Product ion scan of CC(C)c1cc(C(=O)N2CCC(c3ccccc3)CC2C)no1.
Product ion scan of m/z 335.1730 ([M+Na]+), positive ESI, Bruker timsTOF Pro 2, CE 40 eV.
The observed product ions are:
# HIGH (above 30% of base peak)
91.0539 [C7H7+], 117.0696 [C9H9+]
# MID (5-30%)
105.0712 [C8H9+], 128.0612, 131.0854 [C10H11+], 146.0952, 146.0993 [C10H12N+], 185.0950, 202.1199
# LOW (below 5%)
82.0672 [C5H8N+], 105.0340 [C7H5O+], 118.0774 [C9H10+], 129.0695, 145.1006, 157.0979, 174.1257, 175.1317
CCS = 195.4
